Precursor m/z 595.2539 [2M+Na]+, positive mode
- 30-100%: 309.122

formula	C16H18N2O3
precursor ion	C32H36N4NaO6+
instrument	Bruker timsTOF Pro 2
collision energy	40 eV
ccs	236.5
